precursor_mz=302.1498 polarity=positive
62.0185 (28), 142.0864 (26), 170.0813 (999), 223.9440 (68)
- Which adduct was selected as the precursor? [M+H]+
- So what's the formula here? C16H19N3O3
- Which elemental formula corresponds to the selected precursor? C16H20N3O3+
- Best-matching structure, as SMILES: Cc1ccccc1-c1noc(CCC(=O)N2CCOCC2)n1
- Instrument: Orbitrap ID-X
- CE: 20% (normalized)
